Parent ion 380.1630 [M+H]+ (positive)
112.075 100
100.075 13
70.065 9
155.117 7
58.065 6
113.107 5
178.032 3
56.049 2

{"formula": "C18H25N3O4S", "smiles": "COC(=O)c1c(NC(=O)CN2CCCN(C(C)=O)CC2)sc2c1CCC2", "instrument": "Orbitrap ID-X", "collision_energy": "NCE 60"}
